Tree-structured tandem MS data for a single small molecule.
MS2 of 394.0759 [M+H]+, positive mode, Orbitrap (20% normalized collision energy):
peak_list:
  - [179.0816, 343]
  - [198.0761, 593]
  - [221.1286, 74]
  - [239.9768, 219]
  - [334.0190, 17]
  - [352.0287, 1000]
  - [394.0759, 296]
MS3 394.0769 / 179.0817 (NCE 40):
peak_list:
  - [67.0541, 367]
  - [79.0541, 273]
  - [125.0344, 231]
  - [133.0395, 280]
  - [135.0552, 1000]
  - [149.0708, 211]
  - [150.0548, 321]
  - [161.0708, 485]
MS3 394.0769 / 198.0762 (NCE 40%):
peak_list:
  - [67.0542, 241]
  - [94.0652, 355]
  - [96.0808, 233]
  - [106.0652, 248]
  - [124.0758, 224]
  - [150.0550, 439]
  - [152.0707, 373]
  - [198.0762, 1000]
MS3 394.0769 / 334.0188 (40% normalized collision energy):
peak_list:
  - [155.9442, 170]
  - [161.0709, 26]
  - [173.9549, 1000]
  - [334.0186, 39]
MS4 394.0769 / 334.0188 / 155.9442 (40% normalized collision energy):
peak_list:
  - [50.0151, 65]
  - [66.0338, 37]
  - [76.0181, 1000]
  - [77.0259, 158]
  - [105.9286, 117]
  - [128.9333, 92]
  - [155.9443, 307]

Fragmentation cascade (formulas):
C17H21BrN3O3+, minus C8H10BrNO gives C9H11N2O2+
C17H21BrN3O3+, minus C3H8O gives C14H13BrN3O2+, minus C9H10N2O2 gives C5H3BrN+
Formula: C17H20BrN3O3
Smiles: C1COCCC1c1nc(C(=O)N(c2ccc(Br)cn2)C(C)C)co1
